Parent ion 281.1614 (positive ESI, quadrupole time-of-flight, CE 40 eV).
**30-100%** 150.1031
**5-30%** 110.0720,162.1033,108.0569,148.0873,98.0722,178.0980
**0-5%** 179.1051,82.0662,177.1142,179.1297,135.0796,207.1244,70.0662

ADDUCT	[M+H]+
FORMULA	C13H20N4O3
SMILES	n1(C)ccc(N2CCCC(NC(=O)COCC)C2=O)n1
